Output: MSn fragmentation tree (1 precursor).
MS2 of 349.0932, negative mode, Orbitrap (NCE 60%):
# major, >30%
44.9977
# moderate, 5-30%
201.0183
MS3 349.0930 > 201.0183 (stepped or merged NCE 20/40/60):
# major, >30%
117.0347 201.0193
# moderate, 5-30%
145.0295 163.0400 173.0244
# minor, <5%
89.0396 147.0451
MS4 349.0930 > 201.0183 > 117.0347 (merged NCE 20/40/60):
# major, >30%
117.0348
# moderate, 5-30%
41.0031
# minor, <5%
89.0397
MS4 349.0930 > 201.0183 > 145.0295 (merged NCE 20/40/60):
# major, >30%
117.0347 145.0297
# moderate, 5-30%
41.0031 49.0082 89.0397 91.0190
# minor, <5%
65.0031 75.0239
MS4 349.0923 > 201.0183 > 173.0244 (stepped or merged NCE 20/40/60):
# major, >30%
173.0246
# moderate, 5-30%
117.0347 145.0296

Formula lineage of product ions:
C17H17O8- -(C6H12O4)-> C11H5O4- -(C2O2)-> C9H5O2-
C17H17O8- -(C6H12O4)-> C11H5O4- -(CO)-> C10H5O3-
ADDUCT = [M+HCOO]-
FORMULA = C16H16O6
SMILES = CC(C)(O)C(O)COc1c2ccoc2cc2oc(=O)ccc12
NAME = Oxypeucedanin
